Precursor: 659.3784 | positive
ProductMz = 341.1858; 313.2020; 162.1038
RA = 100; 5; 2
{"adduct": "[2M+Na]+", "neutral_mass": "318.1943", "formula": "C18H26N2O3", "precursor_ion": "C36H52N4NaO6+", "smiles": "NC1CCC(NC(=O)c2ccccc2OCC2CCCO2)CC1", "name": "N-(4-aminocyclohexyl)-2-[(oxolan-2-yl)methoxy]benzamide", "instrument": "Bruker timsTOF Pro 2", "collision_energy": "60 eV", "ccs": "257.5"}
